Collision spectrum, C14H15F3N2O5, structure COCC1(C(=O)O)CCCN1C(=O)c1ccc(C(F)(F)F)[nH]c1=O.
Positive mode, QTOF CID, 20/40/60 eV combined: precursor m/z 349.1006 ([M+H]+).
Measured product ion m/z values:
- above 30% of base peak: 190.012 [C7H3F3NO2+], 303.096 [C13H14F3N2O3+], 114.092 [C6H12NO+]
- 5-30%: 162.017 [C6H3F3NO+], 114.016, 317.075 [C13H12F3N2O4+], 142.011, 82.065 [C5H8N+], 271.070 [C12H10F3N2O2+], 98.061 [C5H8NO+]
- below 5%: 134.022 [C5H3F3N+], 227.079 [C11H10F3N2+], 170.005, 349.102 [C14H16F3N2O5+], 331.091 [C14H14F3N2O4+], 113.084 [C6H11NO+]
Ion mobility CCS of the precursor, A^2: 171.0
